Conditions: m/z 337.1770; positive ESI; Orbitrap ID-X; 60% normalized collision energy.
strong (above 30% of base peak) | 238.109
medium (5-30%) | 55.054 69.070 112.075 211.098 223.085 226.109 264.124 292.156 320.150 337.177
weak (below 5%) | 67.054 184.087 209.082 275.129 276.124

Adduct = [M+H]+
Neutral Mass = 336.1699
Precursor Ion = C18H21N6O+
Neutral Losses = CH3NO (formamide (or NH3 + CO)) to 292.156
Formula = C18H20N6O
Rdbe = 12
Smiles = Cc1ccccc1-n1ncc2c(N3CCC(C(N)=O)CC3)ncnc21
Name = 1-[1-(2-methylphenyl)-1H-pyrazolo[3,4-d]pyrimidin-4-yl]piperidine-4-carboxamide
